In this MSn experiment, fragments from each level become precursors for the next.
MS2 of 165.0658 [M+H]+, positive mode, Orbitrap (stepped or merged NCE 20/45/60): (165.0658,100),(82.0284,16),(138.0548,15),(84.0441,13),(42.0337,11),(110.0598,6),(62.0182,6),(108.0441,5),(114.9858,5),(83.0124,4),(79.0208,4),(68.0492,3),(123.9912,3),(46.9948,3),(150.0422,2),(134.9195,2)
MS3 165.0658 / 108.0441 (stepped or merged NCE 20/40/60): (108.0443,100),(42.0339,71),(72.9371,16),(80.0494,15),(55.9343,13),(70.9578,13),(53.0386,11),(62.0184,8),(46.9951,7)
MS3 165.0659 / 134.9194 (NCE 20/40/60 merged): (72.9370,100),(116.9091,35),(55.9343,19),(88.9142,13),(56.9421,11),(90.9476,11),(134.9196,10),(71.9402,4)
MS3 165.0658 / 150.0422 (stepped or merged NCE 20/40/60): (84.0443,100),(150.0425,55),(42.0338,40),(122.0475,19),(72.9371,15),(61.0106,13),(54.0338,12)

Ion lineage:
C8H9N2O2+, minus C2H3NO gives C6H6NO+
C8H9N2O2+, minus CH3 gives C7H6N2O2+
Formula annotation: C8H8N2O2. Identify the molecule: Ricinine. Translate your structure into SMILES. COc1ccn(C)c(=O)c1C#N. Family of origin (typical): Euphorbiaceae.
